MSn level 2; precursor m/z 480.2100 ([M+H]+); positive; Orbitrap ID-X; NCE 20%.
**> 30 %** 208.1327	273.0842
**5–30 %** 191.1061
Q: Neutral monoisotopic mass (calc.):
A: 479.2032
Q: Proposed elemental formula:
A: C24H28F3N3O4
Q: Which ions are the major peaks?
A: 273.0842 C12H12F3N2O2+, 208.1327 C12H18NO2+, 191.1061 C12H15O2+
Q: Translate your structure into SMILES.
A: COc1ccc(C2CCCN2C(=O)Nc2cc(C(F)(F)F)ccc2N2CCOCC2)cc1OC
